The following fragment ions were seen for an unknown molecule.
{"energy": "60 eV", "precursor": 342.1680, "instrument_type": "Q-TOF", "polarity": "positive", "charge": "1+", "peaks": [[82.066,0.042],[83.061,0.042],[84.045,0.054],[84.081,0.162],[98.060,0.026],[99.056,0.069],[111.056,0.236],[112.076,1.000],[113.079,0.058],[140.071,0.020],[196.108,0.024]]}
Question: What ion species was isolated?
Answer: [M+H]+
Question: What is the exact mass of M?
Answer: 341.1600
Question: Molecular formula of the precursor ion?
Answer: C16H20N7O2+
Question: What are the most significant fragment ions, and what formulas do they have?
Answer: 112.076 C6H10NO+; 111.056 C5H7N2O+; 84.081 C5H10N+
Question: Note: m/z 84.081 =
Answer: C5H10N+
Question: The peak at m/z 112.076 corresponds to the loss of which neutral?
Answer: C10H10N6O
Question: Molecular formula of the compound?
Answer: C16H19N7O2
Question: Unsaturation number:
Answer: 11
Question: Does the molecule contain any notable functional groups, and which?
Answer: tertiary amine, benzene ring, morpholine
Question: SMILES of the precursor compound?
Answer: Cc1nnc(C2CN(Cc3nnnn3-c3ccccc3)CC(C)O2)o1
